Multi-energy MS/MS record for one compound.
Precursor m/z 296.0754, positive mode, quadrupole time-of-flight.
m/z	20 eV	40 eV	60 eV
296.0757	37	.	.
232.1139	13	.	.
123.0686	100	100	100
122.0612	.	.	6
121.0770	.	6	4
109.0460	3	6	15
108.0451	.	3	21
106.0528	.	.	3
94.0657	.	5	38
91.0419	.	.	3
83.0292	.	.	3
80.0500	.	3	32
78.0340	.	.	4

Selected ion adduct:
[M+H]+
List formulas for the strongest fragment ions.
109.0460 C7H6F+; 94.0657 C6H8N+; 80.0500 C5H6N+
Deduce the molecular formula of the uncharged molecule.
C14H14FNO3S
Deduced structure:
Cn1ccc(CS(=O)(=O)Cc2ccc(F)cc2)cc1=O
